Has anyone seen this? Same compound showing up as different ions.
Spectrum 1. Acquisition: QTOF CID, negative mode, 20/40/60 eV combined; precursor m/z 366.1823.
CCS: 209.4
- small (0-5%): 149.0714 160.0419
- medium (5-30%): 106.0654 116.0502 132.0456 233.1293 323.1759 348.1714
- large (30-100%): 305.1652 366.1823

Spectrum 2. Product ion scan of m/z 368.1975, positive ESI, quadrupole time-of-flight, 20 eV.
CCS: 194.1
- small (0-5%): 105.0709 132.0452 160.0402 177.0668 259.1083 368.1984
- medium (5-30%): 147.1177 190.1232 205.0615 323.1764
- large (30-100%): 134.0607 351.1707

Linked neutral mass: 367.1896 from 366.1823 as [M-H]-, 367.1902 from 368.1975 as [M+H]+
{"formula": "C21H25N3O3", "fragments": "from the [M-H]- precursor, 348.1714 C21H22N3O2-, 323.1759 C20H23N2O2-, 305.1652 C20H21N2O-, 132.0456 C8H6NO-, 106.0654 C7H8N-", "smiles": "Cc1cccc(C(C)(C)CNC(=O)C(=O)Nc2ccccc2CC(N)=O)c1"}
